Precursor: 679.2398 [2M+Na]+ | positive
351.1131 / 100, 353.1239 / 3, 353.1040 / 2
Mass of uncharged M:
328.1245
Formula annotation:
C18H20N2O2S
MS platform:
Bruker timsTOF Pro 2
CE:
20/40/60 eV combined
Collision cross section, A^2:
255.5
